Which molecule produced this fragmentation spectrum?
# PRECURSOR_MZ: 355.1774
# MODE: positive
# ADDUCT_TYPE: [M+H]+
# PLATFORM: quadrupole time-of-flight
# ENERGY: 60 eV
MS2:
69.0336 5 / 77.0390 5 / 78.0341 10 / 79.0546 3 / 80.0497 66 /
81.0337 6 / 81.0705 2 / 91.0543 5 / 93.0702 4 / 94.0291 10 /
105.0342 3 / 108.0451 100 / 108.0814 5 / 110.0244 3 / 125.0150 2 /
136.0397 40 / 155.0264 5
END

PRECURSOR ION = C19H23N4O3+
FRAGMENTS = 136.0397 C7H6NO2+; 108.0814 C7H10N+; 108.0451 C6H6NO+; 94.0291 C5H4NO+; 93.0702 C7H9+; 91.0543 C7H7+; 80.0497 C5H6N+; 78.0341 C5H4N+
FORMULA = C19H22N4O3
RDBE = 11
SMILES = O=C(c1ncoc1C1CC1)N1CC2CCCC2(c2nnc(C3CC3)o2)C1
